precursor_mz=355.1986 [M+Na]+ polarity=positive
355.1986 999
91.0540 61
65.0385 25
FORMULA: C19H28N2O3
FRAGMENTS: 91.0540 C7H7+
DIAGNOSTIC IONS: 91.0540 = benzyl/tropylium
GROUPS: amide; carbamate; benzene ring
SMILES: CC(C)C(NC(=O)OCc1ccccc1)C(=O)NC1CCCCC1
NAME: benzyl 1-[(cyclohexylamino)carbonyl]-2-methylpropylcarbamate
INSTRUMENT: Orbitrap ID-X, MSn scans merged into one pseudo-MS2
COLLISION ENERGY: merged NCE 20/40/45/60
